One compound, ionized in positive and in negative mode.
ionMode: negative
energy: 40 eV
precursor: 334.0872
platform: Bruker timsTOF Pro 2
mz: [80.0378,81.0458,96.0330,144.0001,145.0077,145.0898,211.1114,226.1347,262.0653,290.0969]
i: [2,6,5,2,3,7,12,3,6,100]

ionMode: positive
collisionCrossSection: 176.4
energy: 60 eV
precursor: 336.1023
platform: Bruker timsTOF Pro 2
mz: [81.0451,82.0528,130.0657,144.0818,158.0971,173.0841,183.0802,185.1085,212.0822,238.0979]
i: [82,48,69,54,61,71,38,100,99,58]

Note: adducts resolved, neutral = 335.0945 from 334.0872 as [M-H]-, 335.0950 from 336.1023 as [M+H]+.
1. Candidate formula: C15H17N3O4S
2. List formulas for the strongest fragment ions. from the [M-H]- precursor, 290.0969 C14H16N3O2S-, 262.0653 C12H12N3O2S-, 145.0898 C10H11N-, 81.0458 C4H5N2-
3. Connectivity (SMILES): c12cc(NS(=O)(=O)c3cn(C)cn3)c(C(=O)O)cc1CCCC2
